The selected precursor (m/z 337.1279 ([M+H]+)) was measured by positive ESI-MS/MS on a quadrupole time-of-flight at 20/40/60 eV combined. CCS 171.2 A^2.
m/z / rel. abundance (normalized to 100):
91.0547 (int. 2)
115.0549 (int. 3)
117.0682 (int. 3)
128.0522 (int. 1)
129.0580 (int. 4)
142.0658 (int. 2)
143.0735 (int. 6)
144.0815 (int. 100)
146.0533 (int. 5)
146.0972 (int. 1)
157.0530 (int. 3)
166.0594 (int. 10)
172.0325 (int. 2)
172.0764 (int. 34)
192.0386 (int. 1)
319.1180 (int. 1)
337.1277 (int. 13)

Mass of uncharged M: 336.1198. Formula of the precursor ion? C16H16F3N4O+. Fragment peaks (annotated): 172.0764 C11H10NO+; 166.0594 C5H7F3N3+. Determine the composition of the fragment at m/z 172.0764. C11H10NO+. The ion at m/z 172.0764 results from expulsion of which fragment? C5H6F3N3. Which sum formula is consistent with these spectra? C16H15F3N4O. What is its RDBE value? 10. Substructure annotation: amide; benzene ring; indole; pyrazole; trifluoromethyl. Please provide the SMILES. Cc1c(C(F)(F)F)n[nH]c1NC(=O)Cc1c[nH]c2cccc(C)c12.
